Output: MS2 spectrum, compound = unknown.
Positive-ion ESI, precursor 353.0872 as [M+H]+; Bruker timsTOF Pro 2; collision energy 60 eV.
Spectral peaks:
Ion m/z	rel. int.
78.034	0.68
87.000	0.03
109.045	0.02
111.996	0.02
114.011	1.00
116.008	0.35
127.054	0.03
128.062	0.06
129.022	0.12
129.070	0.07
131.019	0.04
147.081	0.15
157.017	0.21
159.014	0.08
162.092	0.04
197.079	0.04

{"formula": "C17H15ClF2N2O2", "name": "3-chloro-N-[6-(difluoromethoxy)-1,2,3,4-tetrahydronaphthalen-1-yl]pyridine-4-carboxamide", "smiles": "O=C(NC1CCCc2cc(OC(F)F)ccc21)c1ccncc1Cl"}
